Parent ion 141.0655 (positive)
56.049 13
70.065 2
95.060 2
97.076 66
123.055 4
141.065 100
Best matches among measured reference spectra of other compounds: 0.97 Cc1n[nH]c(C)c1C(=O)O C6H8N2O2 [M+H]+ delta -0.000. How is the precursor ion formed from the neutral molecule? [M+H]+. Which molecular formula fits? C6H8N2O2. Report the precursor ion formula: C6H9N2O2+. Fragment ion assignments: 123.055 C6H7N2O+, 97.076 C5H9N2+. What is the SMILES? n1(C)ncc(C(=O)O)c1C. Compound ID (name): 1,5-Dimethyl-1H-pyrazole-4-carboxylic acid. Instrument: Orbitrap ID-X. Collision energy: 20% (normalized).
